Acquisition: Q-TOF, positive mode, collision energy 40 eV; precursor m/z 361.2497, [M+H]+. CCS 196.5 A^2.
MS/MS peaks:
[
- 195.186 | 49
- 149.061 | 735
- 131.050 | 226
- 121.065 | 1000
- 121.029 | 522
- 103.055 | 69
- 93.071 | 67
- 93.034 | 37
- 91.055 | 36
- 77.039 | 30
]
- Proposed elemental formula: C21H32N2O3
- Identify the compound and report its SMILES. CCOc1ccccc1C(=O)N1CCN(CC(O)CC2CCCC2)CC1
